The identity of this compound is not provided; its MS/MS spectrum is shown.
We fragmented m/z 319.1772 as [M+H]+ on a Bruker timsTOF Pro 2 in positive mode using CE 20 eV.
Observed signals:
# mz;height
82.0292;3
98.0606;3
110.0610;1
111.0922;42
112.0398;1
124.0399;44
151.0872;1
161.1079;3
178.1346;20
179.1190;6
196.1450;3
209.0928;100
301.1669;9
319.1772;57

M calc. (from [M+H]+): 319.1772 - 1.0073 = 318.1699 Da
Of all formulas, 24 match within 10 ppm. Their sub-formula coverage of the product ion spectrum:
C16H22N4O3 +2.3 ppm, 100%
C10H23N8O2P +5.5 ppm, 100%
C9H19FN10O2 +7.2 ppm, 100%
Coverage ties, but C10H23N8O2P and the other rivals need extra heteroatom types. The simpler C16H22N4O3 is right (+2.3 ppm; RDBE 8).
Key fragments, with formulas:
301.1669 C16H21N4O2+, loss of water (H2O)
209.0928 C10H13N2O3+, loss of C6H10N2
178.1346 C10H16N3+, loss of C6H7NO3
124.0399 C6H6NO2+, loss of C10H17N3O
111.0922 C6H11N2+, loss of C10H12N2O3
Output: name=3,5-dimethyl-N-[(2R,3S)-2-(1,3,5-trimethyl-1H-pyrazol-4-yl)oxolan-3-yl]-1,2-oxazole-4-carboxamide; formula=C16H22N4O3; smiles=Cc1noc(C)c1C(=O)NC1CCOC1c1c(C)nn(C)c1C
